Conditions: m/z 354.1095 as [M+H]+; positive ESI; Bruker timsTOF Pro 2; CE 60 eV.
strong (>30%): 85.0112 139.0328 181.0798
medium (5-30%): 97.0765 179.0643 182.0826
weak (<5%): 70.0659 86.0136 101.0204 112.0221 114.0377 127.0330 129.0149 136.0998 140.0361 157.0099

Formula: C16H17F2N3O2S
Smiles: O=C(NCCc1csc(N2CCCC2)n1)c1c(F)ccc(O)c1F
Name: 2,6-difluoro-3-hydroxy-N-{2-[2-(pyrrolidin-1-yl)-1,3-thiazol-4-yl]ethyl}benzamide
